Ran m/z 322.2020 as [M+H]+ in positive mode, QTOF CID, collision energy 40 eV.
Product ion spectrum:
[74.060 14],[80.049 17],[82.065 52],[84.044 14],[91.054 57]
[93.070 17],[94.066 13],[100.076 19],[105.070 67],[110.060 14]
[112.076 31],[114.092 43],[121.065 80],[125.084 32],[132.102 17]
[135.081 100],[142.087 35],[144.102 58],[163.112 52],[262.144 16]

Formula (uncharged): C18H27NO4
What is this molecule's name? 1-[(2S,4S)-2-(hydroxymethyl)-4-methoxypyrrolidin-1-yl]-2-[5-methyl-2-(propan-2-yl)phenoxy]ethan-1-one
Annotated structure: c1c(C)ccc(C(C)C)c1OCC(=O)N1CC(OC)CC1CO
